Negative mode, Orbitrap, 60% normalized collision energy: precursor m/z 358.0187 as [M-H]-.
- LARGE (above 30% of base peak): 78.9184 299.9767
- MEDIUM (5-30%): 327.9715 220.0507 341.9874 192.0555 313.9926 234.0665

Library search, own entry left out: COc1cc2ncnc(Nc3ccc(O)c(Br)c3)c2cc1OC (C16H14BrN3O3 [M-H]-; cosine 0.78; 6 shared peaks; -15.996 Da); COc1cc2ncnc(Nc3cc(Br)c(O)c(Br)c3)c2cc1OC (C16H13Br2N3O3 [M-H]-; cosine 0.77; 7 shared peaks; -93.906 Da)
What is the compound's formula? C16H14BrN3O2
Proposed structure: COc1cc2ncnc(Nc3cccc(Br)c3)c2cc1OC
